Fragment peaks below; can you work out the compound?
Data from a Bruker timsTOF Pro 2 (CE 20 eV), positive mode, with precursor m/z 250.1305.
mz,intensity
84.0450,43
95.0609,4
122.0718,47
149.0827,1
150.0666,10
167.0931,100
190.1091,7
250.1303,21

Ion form [M+H]+; neutral M computed as 250.1305 - 1.0073 = 249.1232.
Candidates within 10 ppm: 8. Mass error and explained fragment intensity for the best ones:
C11H15N5O2 +2.6 ppm, 100%
C9H20N3O3P -4.0 ppm, 73%
C10H20ClN3O2 -4.7 ppm, 71%
C6H16ClN9 +6.0 ppm, 74%
C10H19NO6 +8.0 ppm, 71%
Result: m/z 190.1091 explained (C9H12N5+, C11H15N5O2); not explained (C6H16ClN9).
The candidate C11H15N5O2 wins on explained fragment intensity; error +2.6 ppm, RDBE 7.
My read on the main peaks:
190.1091 C9H12N5+, loss of C2H4O2
167.0931 C7H11N4O+, loss of C4H5NO
150.0666 C7H8N3O+, loss of C4H8N2O
122.0718 C6H8N3+, loss of C5H8N2O2
95.0609 C5H7N2+, loss of C6H9N3O2
84.0450 C4H6NO+, loss of C7H10N4O
Fragment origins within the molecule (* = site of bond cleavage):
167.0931 *NC(=O)c1cc(C)nc(NC)n1
150.0666 *C(=O)c1cc(C)nc(NC)n1
122.0718 *c1cc(C)nc(NC)n1
95.0609 *c1cc(C)nc(*)n1
Spectrum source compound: c1(C)cc(C(=O)NC2CNC(=O)C2)nc(NC)n1, C11H15N5O2.
